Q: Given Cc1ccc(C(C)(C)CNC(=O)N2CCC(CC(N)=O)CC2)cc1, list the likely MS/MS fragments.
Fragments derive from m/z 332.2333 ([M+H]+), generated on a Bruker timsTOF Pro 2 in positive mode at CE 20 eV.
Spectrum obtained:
strong (>30%): 143.1185 332.2338 126.0921 169.0978
medium (5-30%): 152.0713
weak (<5%): 186.1242 82.0662
